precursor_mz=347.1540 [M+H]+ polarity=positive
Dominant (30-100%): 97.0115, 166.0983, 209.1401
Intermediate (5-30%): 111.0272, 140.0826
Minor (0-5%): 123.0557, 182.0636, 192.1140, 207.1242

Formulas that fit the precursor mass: C17H22N4O2S (+1.1 ppm), C16H27ClN2O2S (-4.2 ppm), C16H24ClF5 (-5.6 ppm); 68 CHNOPSFCl formulas within 10 ppm. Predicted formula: C17H22N4O2S. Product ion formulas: 209.1401 C10H17N4O+, 166.0983 C8H12N3O+, 140.0826 C6H10N3O+, 111.0272 C6H7S+, 97.0115 C5H5S+. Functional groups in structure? amide; methoxy; piperazine; thiophene; pyrimidine. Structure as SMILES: Cc1cc(OC)nc(N2CCN(C(=O)CCc3ccsc3)CC2)n1. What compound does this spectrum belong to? 1-[4-(4-methoxy-6-methylpyrimidin-2-yl)piperazin-1-yl]-3-(thiophen-3-yl)propan-1-one. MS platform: Bruker timsTOF Pro 2. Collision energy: 40 eV. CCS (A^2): 177.6.
